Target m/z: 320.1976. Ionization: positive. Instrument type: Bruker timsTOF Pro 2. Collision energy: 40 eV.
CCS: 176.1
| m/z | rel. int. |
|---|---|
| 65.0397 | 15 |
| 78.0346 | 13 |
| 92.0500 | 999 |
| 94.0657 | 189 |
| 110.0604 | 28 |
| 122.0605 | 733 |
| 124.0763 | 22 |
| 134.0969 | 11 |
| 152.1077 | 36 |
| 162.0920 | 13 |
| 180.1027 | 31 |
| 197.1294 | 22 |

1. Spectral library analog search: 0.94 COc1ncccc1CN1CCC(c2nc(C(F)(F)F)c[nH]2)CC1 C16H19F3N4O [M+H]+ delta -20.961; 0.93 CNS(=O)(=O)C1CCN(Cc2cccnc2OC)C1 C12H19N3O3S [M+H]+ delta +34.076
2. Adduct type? [M+H]+
3. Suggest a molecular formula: C17H25N3O3
4. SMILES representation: C1CC(C2OCCC2C(N)=O)CCN1Cc1cccnc1OC
